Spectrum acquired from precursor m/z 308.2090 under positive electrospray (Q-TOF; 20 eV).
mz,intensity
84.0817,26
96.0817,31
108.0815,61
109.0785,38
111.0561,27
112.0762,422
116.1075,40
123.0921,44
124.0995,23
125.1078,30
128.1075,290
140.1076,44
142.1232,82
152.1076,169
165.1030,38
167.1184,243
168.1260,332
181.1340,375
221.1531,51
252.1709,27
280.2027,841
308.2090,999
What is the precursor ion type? [M+H]+. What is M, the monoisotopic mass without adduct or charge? 307.2008. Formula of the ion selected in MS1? C15H26N5O2+. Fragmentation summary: 168.1260 C7H14N5+; 128.1075 C7H14NO+; 116.1075 C6H14NO+; 112.0762 C6H10NO+; 108.0815 C7H10N+. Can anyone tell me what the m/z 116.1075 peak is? C6H14NO+. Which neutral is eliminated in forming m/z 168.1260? C8H12O2. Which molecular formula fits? C15H25N5O2. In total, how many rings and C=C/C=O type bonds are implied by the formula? 6. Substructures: amide, tertiary amine, morpholine. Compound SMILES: CC1CN(Cc2cn(CC(=O)NCC3CC3)nn2)CC(C)O1.
